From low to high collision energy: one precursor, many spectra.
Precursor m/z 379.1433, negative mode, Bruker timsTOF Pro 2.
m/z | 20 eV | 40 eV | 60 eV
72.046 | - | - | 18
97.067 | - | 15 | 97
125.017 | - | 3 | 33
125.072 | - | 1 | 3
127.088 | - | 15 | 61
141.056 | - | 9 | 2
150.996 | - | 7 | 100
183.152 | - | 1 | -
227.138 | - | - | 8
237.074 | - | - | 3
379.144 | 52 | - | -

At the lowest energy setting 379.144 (C19H24ClN2O4-) is the base peak; at the highest, 150.996 (C8H4ClO-) is.
By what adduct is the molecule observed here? [M-H]-. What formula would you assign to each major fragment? 150.996 C8H4ClO-; 127.088 C6H11N2O-; 125.017 C7H6Cl-; 97.067 C6H9O-; 72.046 C3H6NO-. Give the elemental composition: C19H25ClN2O4. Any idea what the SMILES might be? CC(C)(CC(=O)O)CC(=O)N1CCN(C(=O)Cc2ccccc2Cl)CC1.
